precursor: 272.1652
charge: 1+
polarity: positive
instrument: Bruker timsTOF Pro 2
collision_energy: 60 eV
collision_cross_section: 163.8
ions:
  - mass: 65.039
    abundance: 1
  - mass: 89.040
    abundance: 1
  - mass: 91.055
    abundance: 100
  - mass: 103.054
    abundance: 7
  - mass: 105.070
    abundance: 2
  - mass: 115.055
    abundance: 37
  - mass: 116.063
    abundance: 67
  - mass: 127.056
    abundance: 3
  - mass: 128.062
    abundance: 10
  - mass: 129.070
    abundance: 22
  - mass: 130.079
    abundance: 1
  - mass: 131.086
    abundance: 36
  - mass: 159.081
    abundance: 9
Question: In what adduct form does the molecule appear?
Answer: [M+H-NH3]+
Question: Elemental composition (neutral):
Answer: C17H24N2O2
Question: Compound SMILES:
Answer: Cc1ccc(C(=O)NC(C(N)=O)C(C)(C)C)c2c1CCC2
